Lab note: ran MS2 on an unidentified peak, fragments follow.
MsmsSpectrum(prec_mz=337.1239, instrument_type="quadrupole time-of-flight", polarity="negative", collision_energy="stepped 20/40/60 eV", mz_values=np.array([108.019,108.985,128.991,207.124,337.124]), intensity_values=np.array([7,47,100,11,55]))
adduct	[M-H]-
neutral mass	338.1310
precursor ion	C16H19ClFN4O-
fragments	207.124 C10H15N4O-, 128.991 C6H3ClF-, 108.985 C6H2Cl-
formula	C16H20ClFN4O
rdbe	8
groups	amide, tertiary amine, benzene ring, pyrazole, aryl fluoride, aryl chloride
smiles	C(C)N(CC)CCn1cc(NC(=O)c2ccc(Cl)cc2F)cn1
